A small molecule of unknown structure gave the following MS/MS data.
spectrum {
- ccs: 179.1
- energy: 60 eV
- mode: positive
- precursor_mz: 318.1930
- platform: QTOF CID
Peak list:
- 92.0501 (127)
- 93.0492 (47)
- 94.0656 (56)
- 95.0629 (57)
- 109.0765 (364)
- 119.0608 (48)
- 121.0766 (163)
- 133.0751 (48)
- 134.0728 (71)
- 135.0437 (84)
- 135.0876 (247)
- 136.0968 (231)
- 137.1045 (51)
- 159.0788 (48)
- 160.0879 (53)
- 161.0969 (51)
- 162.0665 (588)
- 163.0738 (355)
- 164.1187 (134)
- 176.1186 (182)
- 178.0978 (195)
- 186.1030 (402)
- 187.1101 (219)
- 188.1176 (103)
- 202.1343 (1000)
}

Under [M+H]+, neutral M equals 318.1930 - 1.0073 = 317.1857 Da.
Candidates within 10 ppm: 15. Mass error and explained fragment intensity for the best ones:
C16H23N5O2 +1.7 ppm, 76%
C13H24FN5O3 -1.9 ppm, 28%
C11H24ClN9 +4.4 ppm, 24%
C14H22F3N5 +9.4 ppm, 29%
C11H21F2N9 -9.7 ppm, 56%
Looks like C16H23N5O2 is the answer: fragments fit, +1.7 ppm, RDBE 8.
Assign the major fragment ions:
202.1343 C12H16N3+, loss of C4H8N2O2
186.1030 C11H12N3+, loss of C5H12N2O2
178.0978 C9H12N3O+, loss of C7H12N2O
176.1186 C10H14N3+, loss of C6H10N2O2
162.0665 C8H8N3O+, loss of C8H16N2O
121.0766 C7H9N2+, loss of C9H15N3O2
109.0765 C6H9N2+, loss of C10H15N3O2
Pieces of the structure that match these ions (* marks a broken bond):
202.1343 *C1CC(*)N(c2cc(C)nc(C(C)C)n2)C1
Result: 4-[(2R,4S)-4-methoxy-2-(5-methyl-1,3,4-oxadiazol-2-yl)pyrrolidin-1-yl]-6-methyl-2-(propan-2-yl)pyrimidine | C16H23N5O2 | n1c(N2CC(OC)CC2c2nnc(C)o2)cc(C)nc1C(C)C
